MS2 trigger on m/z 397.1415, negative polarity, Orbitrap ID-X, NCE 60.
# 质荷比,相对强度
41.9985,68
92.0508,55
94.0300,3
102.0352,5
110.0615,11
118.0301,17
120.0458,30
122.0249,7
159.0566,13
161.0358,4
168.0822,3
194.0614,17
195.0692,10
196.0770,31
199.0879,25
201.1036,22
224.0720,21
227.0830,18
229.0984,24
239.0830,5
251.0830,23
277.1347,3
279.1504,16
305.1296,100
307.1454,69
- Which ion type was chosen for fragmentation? [M+HCOO]-
- Empirical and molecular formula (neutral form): C20H20N2O4
- Functional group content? carboxylic acid; amide; benzene ring; piperidine
- Deduced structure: O=C(O)c1cccc(C(=O)Nc2cccc(C(=O)N3CCCCC3)c2)c1
